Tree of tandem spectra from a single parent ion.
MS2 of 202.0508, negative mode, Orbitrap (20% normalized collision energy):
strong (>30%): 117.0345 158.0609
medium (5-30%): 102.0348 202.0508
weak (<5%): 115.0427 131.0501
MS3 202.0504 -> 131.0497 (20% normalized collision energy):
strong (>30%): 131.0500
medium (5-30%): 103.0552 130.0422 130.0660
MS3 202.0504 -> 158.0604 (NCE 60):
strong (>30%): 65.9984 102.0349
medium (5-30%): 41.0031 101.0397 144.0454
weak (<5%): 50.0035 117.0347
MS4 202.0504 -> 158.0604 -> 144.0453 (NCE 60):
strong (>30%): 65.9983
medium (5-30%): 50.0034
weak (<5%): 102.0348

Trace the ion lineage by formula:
C11H8NO3- -(CO2)-> C10H8NO- -(CH2)-> C9H6NO-
ADDUCT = [M-H]-
FORMULA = C11H9NO3
SMILES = Cc1noc(-c2ccccc2)c1C(=O)O
NAME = 3-methyl-5-phenylisoxazole-4-carboxylic acid
